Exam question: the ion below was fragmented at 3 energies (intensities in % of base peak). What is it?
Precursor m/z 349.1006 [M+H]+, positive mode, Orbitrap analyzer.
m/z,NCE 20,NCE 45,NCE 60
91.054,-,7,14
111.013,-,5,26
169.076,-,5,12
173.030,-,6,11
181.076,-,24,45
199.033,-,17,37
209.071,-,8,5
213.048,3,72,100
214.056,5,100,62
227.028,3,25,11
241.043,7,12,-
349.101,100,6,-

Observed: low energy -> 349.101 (C20H17N2O2S+) base peak; high energy -> 213.048 (C12H9N2S+) base peak.
Fragments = 241.043 C13H9N2OS+, 227.028 C12H7N2OS+, 214.056 C12H10N2S+, 213.048 C12H9N2S+, 199.033 C11H7N2S+, 91.054 C7H7+
Formula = C20H16N2O2S
Smiles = Cc1ccc(OC(=O)c2cc3c(C)nn(-c4ccccc4)c3s2)cc1
Name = 4-methylphenyl 3-methyl-1-phenyl-1H-thieno[2,3-c]pyrazole-5-carboxylate
